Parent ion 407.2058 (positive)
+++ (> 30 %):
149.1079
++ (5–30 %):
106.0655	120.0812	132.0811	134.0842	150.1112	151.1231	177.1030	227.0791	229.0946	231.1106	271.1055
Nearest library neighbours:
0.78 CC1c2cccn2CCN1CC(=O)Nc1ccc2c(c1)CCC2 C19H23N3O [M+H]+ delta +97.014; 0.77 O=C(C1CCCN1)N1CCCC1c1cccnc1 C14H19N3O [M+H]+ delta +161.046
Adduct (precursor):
[M+H]+
What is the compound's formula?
C21H25F3N4O
Major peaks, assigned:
271.1055 C13H14F3N2O+; 231.1106 C11H14F3N2+; 229.0946 C11H12F3N2+; 177.1030 C10H13N2O+; 151.1231 C9H15N2+; 149.1079 C9H13N2+; 132.0811 C9H10N+; 120.0812 C8H10N+
Which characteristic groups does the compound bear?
amide; tertiary amine; aniline nitrogen; benzene ring; pyrrolidine; trifluoromethyl
Connectivity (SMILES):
CC1c2cccn2CCN1CC(=O)Nc1cc(C(F)(F)F)ccc1N1CCCC1
Assigned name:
2-{1-methyl-1H,2H,3H,4H-pyrrolo[1,2-a]pyrazin-2-yl}-N-[2-(pyrrolidin-1-yl)-5-(trifluoromethyl)phenyl]acetamide
Instrument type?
Bruker timsTOF Pro 2
CE:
40 eV
CCS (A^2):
196.3
